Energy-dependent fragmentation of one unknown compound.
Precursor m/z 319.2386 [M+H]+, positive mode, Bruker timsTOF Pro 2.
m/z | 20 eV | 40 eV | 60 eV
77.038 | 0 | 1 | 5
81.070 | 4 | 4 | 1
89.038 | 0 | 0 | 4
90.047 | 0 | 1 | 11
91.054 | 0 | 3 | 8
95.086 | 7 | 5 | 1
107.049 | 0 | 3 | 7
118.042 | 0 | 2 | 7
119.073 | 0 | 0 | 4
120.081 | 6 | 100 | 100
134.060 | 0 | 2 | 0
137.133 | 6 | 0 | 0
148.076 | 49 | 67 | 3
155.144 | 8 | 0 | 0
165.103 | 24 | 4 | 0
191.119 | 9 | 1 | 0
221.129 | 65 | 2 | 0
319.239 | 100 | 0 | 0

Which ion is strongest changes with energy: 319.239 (C19H31N2O2+) at the low end, 120.081 (C8H10N+) at the high end.
Formula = C19H30N2O2
Smiles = CCC(CC)C1CC(NCc2ccc(C(=O)NC)cc2)CCO1
